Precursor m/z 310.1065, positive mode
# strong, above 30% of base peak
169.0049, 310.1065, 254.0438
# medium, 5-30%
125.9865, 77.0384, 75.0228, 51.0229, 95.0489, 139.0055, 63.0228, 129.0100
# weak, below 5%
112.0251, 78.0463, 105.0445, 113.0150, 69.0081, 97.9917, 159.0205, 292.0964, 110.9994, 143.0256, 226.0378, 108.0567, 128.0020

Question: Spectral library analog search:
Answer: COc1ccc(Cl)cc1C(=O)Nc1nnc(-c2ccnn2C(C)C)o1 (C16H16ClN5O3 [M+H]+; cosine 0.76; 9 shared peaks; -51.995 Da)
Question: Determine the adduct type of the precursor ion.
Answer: [M+H]+
Question: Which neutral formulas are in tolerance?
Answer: C13H16ClN5O2 (-0.1 ppm), C12H16N5O3P (+0.5 ppm), C8H13F2N7O4 (-1.6 ppm), C11H17F6NS (+2.1 ppm), C8H19ClF3N5S (-3.1 ppm); 25 CHNOPSFCl formulas within 5 ppm
Question: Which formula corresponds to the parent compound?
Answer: C13H16ClN5O2
Question: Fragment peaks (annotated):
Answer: 254.0438 C9H9ClN5O2+, 169.0049 C8H6ClO2+, 125.9865 C6H3ClO+, 77.0384 C6H5+, 75.0228 C6H3+
Question: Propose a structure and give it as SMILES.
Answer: O(C)c1ccc(C(=O)Nc2nnn(CCCC)n2)cc1Cl
Question: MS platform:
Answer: Orbitrap ID-X, MSn scans merged into one pseudo-MS2
Question: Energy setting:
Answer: merged NCE 20/30/40/60
